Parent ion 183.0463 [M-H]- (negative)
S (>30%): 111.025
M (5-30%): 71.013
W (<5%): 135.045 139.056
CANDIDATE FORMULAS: C9H9FO3 (0.0 ppm), C6H14Cl2N2 (+0.9 ppm), C7H11F3S (+1.2 ppm); 5 CHNOPSFCl formulas within 5 ppm
FORMULA: C9H9FO3
FRAGMENTS: 135.045 C8H7O2-, 111.025 C6H4FO-, 71.013 C3H3O2-
GROUPS: carboxylic acid; benzene ring; aryl fluoride
SMILES: CC(Oc1ccccc1F)C(=O)O
NAME: 2-(2-fluorophenoxy)propanoic acid
INSTRUMENT: Orbitrap ID-X
COLLISION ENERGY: 20% (normalized)
